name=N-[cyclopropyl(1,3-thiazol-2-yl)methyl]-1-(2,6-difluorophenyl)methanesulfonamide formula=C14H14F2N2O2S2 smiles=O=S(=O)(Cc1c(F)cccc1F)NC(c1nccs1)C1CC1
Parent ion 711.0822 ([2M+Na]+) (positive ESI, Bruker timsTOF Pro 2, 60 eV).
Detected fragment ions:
138.0372 (999) (C7H8NS+);
138.0409 (383);
282.0431 (302)
Ion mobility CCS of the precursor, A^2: 239.1
